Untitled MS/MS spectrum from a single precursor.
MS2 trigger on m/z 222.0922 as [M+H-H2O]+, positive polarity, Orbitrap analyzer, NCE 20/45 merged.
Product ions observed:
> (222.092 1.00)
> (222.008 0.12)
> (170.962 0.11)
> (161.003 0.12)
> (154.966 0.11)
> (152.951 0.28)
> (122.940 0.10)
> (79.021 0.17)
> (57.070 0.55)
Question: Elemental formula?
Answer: C12H14FNO3
Question: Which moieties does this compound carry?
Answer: carboxylic acid; amide; benzene ring; aryl fluoride
Question: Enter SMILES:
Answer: CC(C)(C)C(=O)Nc1ccc(F)c(C(=O)O)c1
